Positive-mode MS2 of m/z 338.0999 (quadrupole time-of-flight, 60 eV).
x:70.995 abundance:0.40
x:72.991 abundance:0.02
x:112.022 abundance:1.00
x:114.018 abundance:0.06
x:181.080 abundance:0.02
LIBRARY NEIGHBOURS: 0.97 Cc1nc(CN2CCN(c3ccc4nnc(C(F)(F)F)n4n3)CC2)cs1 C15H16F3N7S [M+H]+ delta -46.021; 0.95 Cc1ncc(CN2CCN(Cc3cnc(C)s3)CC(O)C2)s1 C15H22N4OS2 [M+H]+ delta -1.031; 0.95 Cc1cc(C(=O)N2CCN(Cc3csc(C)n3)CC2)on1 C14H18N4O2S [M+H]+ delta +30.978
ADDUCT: [M+H]+
FORMULA: C15H19N3O2S2
PRECURSOR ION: C15H20N3O2S2+
SMILES: CCOC(=O)c1csc(C2CCCN2Cc2csc(C)n2)n1
